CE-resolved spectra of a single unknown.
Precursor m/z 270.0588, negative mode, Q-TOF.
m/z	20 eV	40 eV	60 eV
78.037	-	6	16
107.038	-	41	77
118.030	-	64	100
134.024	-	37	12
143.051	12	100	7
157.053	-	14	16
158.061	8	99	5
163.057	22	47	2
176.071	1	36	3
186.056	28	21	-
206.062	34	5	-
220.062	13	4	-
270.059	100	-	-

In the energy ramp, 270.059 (C12H10F2NO4-) starts as the base peak and 118.030 (C7H4NO-) ends as it.
Adduct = [M-H]-
Fragments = 220.062 C11H10NO4-, 206.062 C11H9FNO2-, 186.056 C11H8NO2-, 176.071 C10H10NO2-, 158.061 C10H8NO-, 134.024 C7H4NO2-, 118.030 C7H4NO-, 107.038 C6H5NO-
Formula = C12H11F2NO4
Smiles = CC1(C(=O)Nc2ccc(O)c(C(=O)O)c2)CC1(F)F
